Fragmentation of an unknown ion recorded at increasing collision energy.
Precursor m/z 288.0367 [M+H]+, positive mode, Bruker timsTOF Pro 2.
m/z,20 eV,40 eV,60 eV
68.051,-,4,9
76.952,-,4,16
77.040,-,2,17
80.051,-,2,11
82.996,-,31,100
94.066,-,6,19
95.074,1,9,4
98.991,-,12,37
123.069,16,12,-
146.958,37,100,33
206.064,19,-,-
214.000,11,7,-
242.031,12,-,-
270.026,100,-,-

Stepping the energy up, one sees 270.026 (C11H12NO3S2+) lose its lead to 82.996 (C4H3S+).
1. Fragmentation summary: 270.026 C11H12NO3S2+; 242.031 C10H12NO2S2+; 214.000 C8H8NO2S2+; 146.958 C4H3O2S2+; 123.069 C7H9NO+; 94.066 C6H8N+; 82.996 C4H3S+; 80.051 C5H6N+
2. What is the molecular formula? C11H13NO4S2
3. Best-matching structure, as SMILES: O=C(O)C1CC2CCC1N2S(=O)(=O)c1ccsc1
